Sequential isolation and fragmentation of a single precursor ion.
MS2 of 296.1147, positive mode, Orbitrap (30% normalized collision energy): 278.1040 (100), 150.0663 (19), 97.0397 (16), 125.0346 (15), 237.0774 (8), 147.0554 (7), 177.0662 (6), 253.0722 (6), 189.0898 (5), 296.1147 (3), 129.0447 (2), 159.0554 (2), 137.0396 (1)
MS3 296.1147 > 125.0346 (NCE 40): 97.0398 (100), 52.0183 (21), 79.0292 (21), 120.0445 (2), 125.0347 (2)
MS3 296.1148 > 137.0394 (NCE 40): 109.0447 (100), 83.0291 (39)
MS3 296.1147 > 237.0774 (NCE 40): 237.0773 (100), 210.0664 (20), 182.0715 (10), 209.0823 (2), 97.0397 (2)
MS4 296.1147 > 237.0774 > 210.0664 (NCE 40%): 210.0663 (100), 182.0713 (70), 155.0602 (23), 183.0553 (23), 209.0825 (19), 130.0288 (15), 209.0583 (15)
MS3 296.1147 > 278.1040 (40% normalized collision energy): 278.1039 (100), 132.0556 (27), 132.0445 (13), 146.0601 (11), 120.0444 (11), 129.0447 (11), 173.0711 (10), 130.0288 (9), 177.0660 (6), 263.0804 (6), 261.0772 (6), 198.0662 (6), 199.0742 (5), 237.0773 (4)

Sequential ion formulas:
C15H14N5O2+ -(H2O)-> C15H12N5O+
{"adduct": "[M+H]+", "formula": "C15H13N5O2", "smiles": "CN(Cc1nc(=O)c2ccccc2[nH]1)C(=O)c1cnccn1"}
